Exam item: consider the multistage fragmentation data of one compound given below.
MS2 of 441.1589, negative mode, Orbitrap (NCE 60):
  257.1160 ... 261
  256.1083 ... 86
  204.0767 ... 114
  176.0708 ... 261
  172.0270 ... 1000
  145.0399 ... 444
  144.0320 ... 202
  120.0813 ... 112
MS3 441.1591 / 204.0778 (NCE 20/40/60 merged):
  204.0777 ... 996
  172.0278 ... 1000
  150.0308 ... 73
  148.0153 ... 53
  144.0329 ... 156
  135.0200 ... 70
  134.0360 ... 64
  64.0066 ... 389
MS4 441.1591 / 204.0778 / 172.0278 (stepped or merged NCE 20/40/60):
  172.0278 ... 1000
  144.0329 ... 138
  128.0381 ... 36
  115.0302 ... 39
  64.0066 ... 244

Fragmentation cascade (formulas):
C22H25N4O4S-, minus C12H15NO2S gives C10H10N3O2-, minus CH6N gives C9H4N2O2-
{"adduct": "[M-H]-", "formula": "C22H26N4O4S", "smiles": "Cc1ccc(N(C)S(=O)(=O)c2cc(-c3[nH]ncc3C(=O)N3CCCCC3)oc2C)cc1", "name": "N,2-DIMETHYL-N-(4-METHYLPHENYL)-5-[4-(PIPERIDINE-1-CARBONYL)-1H-PYRAZOL-5-YL]FURAN-3-SULFONAMIDE"}
